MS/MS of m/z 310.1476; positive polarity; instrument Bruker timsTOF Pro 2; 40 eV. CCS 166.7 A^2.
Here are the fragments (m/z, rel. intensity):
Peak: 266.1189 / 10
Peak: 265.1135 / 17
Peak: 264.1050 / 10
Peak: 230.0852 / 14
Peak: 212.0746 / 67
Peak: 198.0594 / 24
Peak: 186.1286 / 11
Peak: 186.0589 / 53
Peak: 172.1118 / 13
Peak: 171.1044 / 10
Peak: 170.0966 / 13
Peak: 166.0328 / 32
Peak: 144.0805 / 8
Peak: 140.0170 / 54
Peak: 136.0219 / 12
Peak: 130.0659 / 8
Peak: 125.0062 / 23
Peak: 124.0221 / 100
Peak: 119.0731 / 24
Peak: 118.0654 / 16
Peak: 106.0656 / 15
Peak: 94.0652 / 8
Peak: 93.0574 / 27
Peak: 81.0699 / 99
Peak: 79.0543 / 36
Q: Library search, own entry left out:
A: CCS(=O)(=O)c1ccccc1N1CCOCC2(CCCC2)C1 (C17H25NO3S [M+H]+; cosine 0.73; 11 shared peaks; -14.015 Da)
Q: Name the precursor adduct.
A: [M+H]+
Q: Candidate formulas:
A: C16H23NO3S (+1.5 ppm), C13H24FNO4S (-2.2 ppm), C8H20ClN9O2 (-8.2 ppm), C13H25Cl2N3O (+9.2 ppm); 26 CHNOPSFCl formulas within 10 ppm
Q: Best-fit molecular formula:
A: C16H23NO3S
Q: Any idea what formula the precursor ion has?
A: C16H24NO3S+
Q: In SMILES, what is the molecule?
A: CCS(=O)(=O)c1ccccc1N1CCOC2(CCCC2)C1
